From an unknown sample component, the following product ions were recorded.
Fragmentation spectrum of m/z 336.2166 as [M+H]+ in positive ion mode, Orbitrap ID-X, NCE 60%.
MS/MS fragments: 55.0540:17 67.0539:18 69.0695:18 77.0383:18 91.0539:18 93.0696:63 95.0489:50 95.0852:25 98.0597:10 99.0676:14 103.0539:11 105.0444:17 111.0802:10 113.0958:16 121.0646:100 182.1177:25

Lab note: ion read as [M+H]+, so M = 336.2166 - 1.0073 = 335.2093 Da.
There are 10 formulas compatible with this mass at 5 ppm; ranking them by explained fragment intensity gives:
C19H29NO4 -1.0 ppm, 96%
C13H30N5O3P +2.1 ppm, 62%
C12H29N7O2S -3.0 ppm, 62%
Since C19H29NO4 explains more fragment intensity than any rival, it was chosen (-1.0 ppm, RDBE 6).
So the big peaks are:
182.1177 C10H16NO2+, loss of C9H14O2
121.0646 C8H9O+, loss of C11H21NO3
95.0852 C7H11+, loss of C12H19NO4
95.0489 C6H7O+, loss of C13H23NO3
93.0696 C7H9+, loss of C12H21NO4
Give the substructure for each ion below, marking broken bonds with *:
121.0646 *C(C)Oc1ccccc1
95.0489 *Oc1ccccc1
The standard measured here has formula C19H29NO4 and structure COCCN(CC1(C)CCOCC1)C(=O)C(C)Oc1ccccc1.
